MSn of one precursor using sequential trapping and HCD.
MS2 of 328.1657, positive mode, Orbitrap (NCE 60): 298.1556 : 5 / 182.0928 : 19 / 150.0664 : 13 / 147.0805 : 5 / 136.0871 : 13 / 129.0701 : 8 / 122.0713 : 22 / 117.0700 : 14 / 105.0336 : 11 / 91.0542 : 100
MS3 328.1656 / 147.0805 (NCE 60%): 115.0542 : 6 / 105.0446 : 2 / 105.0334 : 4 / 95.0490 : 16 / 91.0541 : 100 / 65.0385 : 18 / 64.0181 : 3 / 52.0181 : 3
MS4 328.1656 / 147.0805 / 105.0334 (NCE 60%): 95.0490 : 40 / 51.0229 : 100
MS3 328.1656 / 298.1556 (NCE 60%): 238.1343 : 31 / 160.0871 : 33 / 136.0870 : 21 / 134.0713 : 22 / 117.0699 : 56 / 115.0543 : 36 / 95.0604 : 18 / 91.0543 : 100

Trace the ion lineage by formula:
C18H22N3O3+, minus C8H11N3O2 gives C10H11O+, minus C3H6 gives C7H5O+
C18H22N3O3+, minus CH2O gives C17H20N3O2+
- What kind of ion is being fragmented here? [M+H]+
- From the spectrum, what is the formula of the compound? C18H21N3O3
- Resolved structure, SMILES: COC(=O)C1CCc2nnc(C3OCCC3c3ccccc3)n2C1
